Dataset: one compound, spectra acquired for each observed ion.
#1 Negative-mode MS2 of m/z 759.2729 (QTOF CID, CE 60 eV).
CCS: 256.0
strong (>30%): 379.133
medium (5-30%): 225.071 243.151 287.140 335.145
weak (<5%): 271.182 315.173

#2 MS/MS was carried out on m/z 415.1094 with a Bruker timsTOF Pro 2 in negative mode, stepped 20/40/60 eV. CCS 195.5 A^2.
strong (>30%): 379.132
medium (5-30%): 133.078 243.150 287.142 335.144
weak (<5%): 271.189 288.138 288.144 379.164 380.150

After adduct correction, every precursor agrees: 380.1401 from 759.2729 as [2M-H]-; 380.1400 from 415.1094 as [M+Cl]-.
1. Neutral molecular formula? C18H24N2O5S
2. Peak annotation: from the [2M-H]- precursor, 379.133 C18H23N2O5S-; 287.140 C16H19N2O3-; 243.151 C15H19N2O-; 225.071 C10H13N2O2S-
3. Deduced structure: Cc1ccc(NC(=O)C2CCCC(C(=O)O)C2)cc1N1CCCS1(=O)=O
4. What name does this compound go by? 3-{[3-(1,1-dioxo-1lambda6,2-thiazolidin-2-yl)-4-methylphenyl]carbamoyl}cyclohexane-1-carboxylic acid
